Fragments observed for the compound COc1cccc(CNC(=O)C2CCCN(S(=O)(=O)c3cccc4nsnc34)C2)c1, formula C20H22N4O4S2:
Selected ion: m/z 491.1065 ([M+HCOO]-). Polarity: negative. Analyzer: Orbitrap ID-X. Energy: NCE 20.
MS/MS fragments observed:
44.9976:100 198.9631:30 218.0748:3 247.1439:3 445.1003:14
